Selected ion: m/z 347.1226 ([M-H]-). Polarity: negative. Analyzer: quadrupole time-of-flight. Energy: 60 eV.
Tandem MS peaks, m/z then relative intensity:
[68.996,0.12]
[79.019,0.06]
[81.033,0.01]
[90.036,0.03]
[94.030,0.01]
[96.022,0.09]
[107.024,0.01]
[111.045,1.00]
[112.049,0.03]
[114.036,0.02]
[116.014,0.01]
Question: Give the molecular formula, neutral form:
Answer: C15H19F3N2O4
Question: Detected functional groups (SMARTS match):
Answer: amide, methoxy, piperidine, furan, trifluoromethyl
Question: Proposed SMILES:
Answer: COCc1ccc(C(=O)NC2CCC(C(F)(F)F)N(C(C)=O)C2)o1
